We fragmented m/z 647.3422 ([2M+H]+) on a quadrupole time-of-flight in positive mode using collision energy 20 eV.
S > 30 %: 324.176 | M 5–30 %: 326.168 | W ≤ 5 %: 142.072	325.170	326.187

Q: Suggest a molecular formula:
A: C16H25N3O2S
Q: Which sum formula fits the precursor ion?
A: C32H51N6O4S2+
Q: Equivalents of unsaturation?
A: 6
